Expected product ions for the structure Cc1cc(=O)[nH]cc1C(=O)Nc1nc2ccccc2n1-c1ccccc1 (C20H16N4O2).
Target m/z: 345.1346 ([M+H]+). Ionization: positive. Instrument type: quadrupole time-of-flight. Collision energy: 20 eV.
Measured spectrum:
strong (>30%): 210.1035 [C13H12N3+] 345.1350 [C20H17N4O2+]
medium (5-30%): 136.0398 [C7H6NO2+] 328.1083 [C20H14N3O2+]
